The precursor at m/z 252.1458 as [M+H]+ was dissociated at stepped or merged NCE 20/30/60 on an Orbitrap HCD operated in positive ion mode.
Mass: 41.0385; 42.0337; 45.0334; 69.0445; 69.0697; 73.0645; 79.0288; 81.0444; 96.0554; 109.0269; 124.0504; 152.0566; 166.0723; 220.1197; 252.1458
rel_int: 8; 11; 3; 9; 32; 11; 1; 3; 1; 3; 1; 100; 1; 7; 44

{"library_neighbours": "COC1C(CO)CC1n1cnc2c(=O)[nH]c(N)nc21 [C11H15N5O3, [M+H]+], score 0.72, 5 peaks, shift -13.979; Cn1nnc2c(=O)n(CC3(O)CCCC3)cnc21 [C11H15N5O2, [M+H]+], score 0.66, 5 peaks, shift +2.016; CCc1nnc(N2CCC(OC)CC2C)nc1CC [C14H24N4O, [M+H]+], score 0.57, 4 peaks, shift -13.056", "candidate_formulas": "C11H17N5O2 (+1.2 ppm), C11H25NOS2 (+3.1 ppm), C8H18FN5O3 (-3.4 ppm), C6H18ClN9 (+4.6 ppm)", "formula": "C11H17N5O2", "fragments": "220.1197 C10H14N5O+; 152.0566 C5H6N5O+; 73.0645 C4H9O+; 69.0697 C5H9+; 41.0385 C3H5+", "neutral_losses": "CH4O (methanol) to 220.1197", "smiles": "COC(C)(C)CCn1cnc2c(nnn2C)c1=O"}
